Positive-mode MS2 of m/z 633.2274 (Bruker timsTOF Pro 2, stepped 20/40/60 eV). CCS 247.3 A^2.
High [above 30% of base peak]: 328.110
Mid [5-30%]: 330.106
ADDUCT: [2M+Na]+
NEUTRAL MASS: 305.1198
FORMULA: C15H19N3O2S
